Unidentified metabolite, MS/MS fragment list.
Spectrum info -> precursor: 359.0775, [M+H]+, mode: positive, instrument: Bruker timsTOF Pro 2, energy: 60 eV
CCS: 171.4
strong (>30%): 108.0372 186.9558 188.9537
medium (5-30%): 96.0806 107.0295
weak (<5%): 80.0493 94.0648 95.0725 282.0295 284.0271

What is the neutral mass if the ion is [M+H]+? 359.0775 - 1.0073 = 358.0702 Da.
Allowing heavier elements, C15H20BrFN2O2 fits at +2.8 ppm (RDBE 6).
What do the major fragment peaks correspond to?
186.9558 C7H5BrF+, loss of C8H16N2O2
108.0372 C7H5F+, loss of C8H16BrN2O2
107.0295 C7H4F+, loss of C8H17BrN2O2
96.0806 C6H10N+, loss of C9H11BrFNO2
Rough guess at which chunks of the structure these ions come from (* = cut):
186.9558 *Cc1cccc(F)c1Br
108.0372 *Cc1cccc(F)c1*
107.0295 *Cc1cccc(F)c1*
Pretty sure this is C1(O)(CC(=O)NC)CCCN(Cc2cccc(F)c2Br)C1 - formula checks out as C15H20BrFN2O2.
